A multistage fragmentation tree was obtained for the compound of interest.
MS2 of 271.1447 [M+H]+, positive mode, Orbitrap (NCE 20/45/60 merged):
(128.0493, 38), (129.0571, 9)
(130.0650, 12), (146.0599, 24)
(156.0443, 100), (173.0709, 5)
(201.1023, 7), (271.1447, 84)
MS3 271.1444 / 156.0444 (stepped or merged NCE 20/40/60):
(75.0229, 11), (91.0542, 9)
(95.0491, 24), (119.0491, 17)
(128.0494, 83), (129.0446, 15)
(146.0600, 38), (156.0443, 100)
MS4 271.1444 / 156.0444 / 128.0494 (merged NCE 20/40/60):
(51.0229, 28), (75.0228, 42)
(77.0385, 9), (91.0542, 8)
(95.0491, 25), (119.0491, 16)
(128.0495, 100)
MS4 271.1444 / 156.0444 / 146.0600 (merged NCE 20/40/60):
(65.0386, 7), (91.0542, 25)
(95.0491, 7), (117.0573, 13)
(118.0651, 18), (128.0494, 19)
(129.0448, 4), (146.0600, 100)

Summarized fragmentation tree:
C16H19N2O2+, minus C6H13NO gives C10H6NO+, minus CO gives C9H6N+
{"formula": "C16H18N2O2", "smiles": "CCN(C(=O)c1ccc2cccnc2c1)C1CCOC1"}
